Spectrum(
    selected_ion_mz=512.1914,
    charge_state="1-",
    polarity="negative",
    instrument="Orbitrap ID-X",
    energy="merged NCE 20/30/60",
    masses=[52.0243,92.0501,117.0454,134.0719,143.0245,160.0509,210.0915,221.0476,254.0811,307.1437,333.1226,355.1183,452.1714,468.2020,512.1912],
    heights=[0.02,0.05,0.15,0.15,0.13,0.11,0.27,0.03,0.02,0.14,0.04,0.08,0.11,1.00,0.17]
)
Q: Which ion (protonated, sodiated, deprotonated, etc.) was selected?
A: [M-H]-
Q: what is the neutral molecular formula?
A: C28H27N5O5
Q: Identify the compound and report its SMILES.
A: C=Cc1cc(C(=O)Nc2ccc(C(=N)N)cc2)c(-c2ccc(C(=O)NCC3CC3)nc2C(=O)O)cc1OC
Q: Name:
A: Avoralstat
